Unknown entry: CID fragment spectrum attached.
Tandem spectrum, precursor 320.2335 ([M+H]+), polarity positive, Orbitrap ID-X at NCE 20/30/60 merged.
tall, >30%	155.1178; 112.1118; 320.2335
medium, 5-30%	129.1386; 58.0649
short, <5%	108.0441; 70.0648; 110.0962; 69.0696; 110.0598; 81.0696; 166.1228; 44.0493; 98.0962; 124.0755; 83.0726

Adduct [M+H]+ -> M = 320.2335 - 1.0073 = 319.2262 Da
Entry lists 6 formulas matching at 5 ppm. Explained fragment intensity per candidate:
C18H29N3O2 +0.8 ppm, 100%
C11H29N9S -1.4 ppm, 47%
C15H30FN3O3 -2.8 ppm, 95%
Fragment-based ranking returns C18H29N3O2; error = +0.8 ppm, RDBE = 6.
Reading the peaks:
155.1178 C8H15N2O+, loss of C10H15NO
129.1386 C7H17N2+, loss of C11H13NO2
112.1118 C7H14N+, loss of C11H16N2O2
108.0441 C6H6NO+, loss of C12H24N2O
70.0648 C4H8N+, loss of C14H22N2O2
58.0649 C3H8N+, loss of C15H22N2O2
Rough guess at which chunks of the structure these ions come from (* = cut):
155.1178 *C(=O)NCC1CCN(C)CC1
129.1386 *NCC1CCN(C)CC1
112.1118 *CC1CCN(C)CC1
108.0441 *Nc1ccc(O*)cc1
Verdict: CCCCOc1ccc(NC(=O)NCC2CCN(C)CC2)cc1 (formula C18H29N3O2).
